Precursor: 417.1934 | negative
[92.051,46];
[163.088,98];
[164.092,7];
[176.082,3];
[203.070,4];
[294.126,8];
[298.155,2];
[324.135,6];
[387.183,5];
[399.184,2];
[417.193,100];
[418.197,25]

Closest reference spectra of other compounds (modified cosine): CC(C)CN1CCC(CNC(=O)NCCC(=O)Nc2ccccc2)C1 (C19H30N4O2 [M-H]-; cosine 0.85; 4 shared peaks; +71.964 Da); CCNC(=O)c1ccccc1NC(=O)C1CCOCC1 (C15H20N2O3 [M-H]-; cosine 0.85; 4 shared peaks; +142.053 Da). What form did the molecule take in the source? [M-H]-. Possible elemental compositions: C24H26N4O3 (+0.4 ppm), C20H31FO8 (+0.9 ppm), C11H25F3N10O4 (-1.3 ppm), C22H23FN8 (-5.5 ppm); 126 CHNOPSFCl formulas within 10 ppm. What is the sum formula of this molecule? C24H26N4O3. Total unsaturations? 14. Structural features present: amide; benzene ring; pyrazole. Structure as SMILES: CN(CC(=O)Nc1ccccc1)C(=O)C1CCOC1c1cnn(Cc2ccccc2)c1. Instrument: Bruker timsTOF Pro 2. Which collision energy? stepped 20/40/60 eV. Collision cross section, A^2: 200.1.
